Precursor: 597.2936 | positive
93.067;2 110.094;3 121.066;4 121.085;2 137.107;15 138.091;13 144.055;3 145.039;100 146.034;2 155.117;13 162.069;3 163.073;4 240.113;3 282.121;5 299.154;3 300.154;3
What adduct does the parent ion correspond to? [2M+H]+. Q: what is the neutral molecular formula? C16H18N4O2. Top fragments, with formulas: 155.117 C8H15N2O+, 145.039 C8H5N2O+, 138.091 C8H12NO+, 137.107 C8H13N2+, 121.066 C8H9O+. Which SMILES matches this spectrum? O=C1CCC(NC(=O)c2cc3cccnc3[nH]2)C(C2CC2)N1. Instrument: Bruker timsTOF Pro 2. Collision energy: 60 eV. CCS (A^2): 242.7.
